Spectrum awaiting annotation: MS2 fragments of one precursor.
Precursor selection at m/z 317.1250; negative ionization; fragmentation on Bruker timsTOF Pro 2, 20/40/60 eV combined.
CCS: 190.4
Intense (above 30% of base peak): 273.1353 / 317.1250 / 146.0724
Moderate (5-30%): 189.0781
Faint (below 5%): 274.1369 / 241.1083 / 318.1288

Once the [M-H]- adduct is accounted for, M = 317.1250 + 1.0073 = 318.1323 Da.
Accurate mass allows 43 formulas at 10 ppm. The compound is C15H18N4O4 (-1.7 ppm, 9 rings plus double bonds).
So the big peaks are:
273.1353 C14H17N4O2-, loss of carbon dioxide (CO2)
241.1083 C13H13N4O-, loss of C2H4O3
189.0781 C9H9N4O-, loss of C6H8O3
146.0724 C8H8N3-, loss of C7H9NO4
The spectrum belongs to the C15H18N4O4 compound COC1(C(=O)O)CCN(C(=O)c2cnc3c(c2)c(C)nn3C)C1.
